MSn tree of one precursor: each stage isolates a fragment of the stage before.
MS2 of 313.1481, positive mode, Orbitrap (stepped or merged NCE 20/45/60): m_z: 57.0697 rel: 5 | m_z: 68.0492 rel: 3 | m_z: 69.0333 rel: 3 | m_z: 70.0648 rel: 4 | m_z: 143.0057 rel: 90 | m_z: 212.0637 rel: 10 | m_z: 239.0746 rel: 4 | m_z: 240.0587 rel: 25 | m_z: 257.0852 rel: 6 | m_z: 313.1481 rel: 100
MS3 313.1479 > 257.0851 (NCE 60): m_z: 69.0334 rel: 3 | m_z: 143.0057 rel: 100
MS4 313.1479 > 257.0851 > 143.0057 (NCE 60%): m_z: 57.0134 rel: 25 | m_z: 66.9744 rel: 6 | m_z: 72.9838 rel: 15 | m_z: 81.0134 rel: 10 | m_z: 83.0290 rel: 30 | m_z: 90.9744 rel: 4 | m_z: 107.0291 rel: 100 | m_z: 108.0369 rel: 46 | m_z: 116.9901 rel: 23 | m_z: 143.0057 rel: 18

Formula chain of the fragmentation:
C16H23ClFN2O+ -(C4H8)-> C12H15ClFN2O+ -(C5H10N2O)-> C7H5ClF+
Adduct	[M+H]+
Formula	C16H22ClFN2O
Name	N-tert-butyl-1-[(2-chloro-6-fluorophenyl)methyl]pyrrolidine-3-carboxamide
Smiles	CC(C)(C)NC(=O)C1CCN(Cc2c(F)cccc2Cl)C1
